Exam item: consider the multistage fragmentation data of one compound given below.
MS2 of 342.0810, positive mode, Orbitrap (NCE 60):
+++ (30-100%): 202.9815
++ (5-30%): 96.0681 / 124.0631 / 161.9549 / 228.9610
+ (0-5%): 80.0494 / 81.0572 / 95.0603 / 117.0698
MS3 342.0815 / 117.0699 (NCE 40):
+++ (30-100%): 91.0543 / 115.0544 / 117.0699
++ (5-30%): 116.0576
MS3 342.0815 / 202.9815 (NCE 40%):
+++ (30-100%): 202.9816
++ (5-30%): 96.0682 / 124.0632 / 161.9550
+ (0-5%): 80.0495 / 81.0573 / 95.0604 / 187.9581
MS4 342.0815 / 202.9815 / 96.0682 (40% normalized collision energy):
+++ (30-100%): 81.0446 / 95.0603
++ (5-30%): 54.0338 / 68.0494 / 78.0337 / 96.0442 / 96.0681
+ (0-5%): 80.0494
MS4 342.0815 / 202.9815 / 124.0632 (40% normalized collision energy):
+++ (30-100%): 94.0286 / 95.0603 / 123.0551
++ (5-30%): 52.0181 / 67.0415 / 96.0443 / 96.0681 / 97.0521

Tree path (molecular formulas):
C14H21BrN3O2+, minus C8H13NO gives C6H8BrN2O+, minus CBrO gives C5H8N2+
C14H21BrN3O2+, minus C8H13NO gives C6H8BrN2O+, minus Br gives C6H8N2O+
1. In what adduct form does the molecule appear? [M+H]+
2. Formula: C14H20BrN3O2
3. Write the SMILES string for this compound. CC(C)C1(CNC(=O)Nc2cc(=O)n(C)cc2Br)CC1
